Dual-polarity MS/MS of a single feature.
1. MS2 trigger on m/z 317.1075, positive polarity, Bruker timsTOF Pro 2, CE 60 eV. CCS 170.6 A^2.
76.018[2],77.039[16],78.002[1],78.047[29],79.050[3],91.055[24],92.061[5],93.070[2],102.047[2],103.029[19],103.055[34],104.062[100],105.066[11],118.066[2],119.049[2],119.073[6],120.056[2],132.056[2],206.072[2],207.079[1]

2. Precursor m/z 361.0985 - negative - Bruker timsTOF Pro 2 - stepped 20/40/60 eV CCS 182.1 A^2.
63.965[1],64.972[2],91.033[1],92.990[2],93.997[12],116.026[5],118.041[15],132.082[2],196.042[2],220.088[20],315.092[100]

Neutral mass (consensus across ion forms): 316.1002 from 317.1075 as [M+H]+, 316.1003 from 361.0985 as [M+HCOO]-
1. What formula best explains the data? C15H16N4O2S
2. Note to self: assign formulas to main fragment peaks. from the [M+HCOO]- precursor, 315.092 C15H15N4O2S-, 220.088 C14H10N3-, 118.041 C6H4N3-, 116.026 C6H2N3-, 93.997 CH4NO2S-
3. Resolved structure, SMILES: CNS(=O)(=O)Cc1ccc(CNc2ccc(C#N)cn2)cc1
